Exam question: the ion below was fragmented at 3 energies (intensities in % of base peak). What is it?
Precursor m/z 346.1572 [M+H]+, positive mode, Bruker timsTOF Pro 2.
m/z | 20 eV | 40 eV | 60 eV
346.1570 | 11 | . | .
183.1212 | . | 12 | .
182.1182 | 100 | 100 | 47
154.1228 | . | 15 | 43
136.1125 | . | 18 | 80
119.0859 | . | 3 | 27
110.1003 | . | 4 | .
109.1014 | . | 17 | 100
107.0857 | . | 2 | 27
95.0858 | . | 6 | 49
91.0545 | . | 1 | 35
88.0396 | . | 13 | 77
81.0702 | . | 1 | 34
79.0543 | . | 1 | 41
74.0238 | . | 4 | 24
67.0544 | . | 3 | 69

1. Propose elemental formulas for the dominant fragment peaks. 154.1228 C9H16NO+; 136.1125 C9H14N+; 119.0859 C9H11+; 109.1014 C8H13+; 107.0857 C8H11+; 95.0858 C7H11+; 91.0545 C7H7+; 88.0396 C3H6NO2+
2. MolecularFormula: C18H20FN3O3
3. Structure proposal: O=C(O)C1CC2CCCCC2N1Cc1nc(-c2ccc(F)cc2)no1
4. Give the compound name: 1-{[3-(4-fluorophenyl)-1,2,4-oxadiazol-5-yl]methyl}-octahydro-1H-indole-2-carboxylic acid
